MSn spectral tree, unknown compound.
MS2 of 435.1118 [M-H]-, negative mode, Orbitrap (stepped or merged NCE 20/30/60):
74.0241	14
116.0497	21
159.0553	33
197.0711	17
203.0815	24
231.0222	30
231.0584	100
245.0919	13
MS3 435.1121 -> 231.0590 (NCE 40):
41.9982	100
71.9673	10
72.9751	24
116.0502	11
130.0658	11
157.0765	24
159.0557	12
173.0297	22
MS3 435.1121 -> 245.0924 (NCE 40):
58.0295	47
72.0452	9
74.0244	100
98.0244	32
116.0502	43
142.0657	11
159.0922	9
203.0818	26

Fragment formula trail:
C22H19N4O4S- -(C9H6N2OS)-> C13H13N2O3-
Determine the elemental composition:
C22H20N4O4S
Name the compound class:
Organic acids and derivatives / Carboxylic acids and derivatives
Deduced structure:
O=C(CCSc1nc(=O)c2ccccc2[nH]1)NC(Cc1c[nH]c2ccccc12)C(=O)O
